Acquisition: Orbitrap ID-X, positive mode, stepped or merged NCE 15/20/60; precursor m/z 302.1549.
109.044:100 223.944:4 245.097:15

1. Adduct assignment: [M+H]+
2. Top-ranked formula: C18H20FNO2
3. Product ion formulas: 245.097 C15H14FO2+; 109.044 C7H6F+
4. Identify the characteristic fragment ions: 109.044 = fluorobenzyl
5. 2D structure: COc1cc(CNC2CC2)ccc1OCc1ccc(F)cc1
